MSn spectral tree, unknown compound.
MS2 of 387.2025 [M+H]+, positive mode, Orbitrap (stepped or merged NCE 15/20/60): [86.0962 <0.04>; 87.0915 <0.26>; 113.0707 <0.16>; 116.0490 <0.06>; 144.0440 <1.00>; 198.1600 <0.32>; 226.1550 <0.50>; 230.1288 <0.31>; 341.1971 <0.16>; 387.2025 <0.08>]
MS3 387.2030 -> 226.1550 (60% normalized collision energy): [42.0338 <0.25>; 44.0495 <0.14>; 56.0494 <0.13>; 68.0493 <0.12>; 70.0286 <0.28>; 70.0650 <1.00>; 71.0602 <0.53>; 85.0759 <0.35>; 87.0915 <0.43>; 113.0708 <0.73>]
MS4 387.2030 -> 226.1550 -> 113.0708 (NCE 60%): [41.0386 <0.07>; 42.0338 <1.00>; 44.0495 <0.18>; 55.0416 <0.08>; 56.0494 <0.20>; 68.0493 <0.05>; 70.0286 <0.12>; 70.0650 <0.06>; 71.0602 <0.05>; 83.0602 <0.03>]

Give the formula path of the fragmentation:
C20H27N4O4+ -(C9H7NO2)-> C11H20N3O2+ -(C6H11NO)-> C5H9N2O+
- Molecular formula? C20H26N4O4
- Annotated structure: O=C(O)C(NC(=O)N1CCN(C(=O)c2cc3ccccc3[nH]2)CC1)C(C)CC
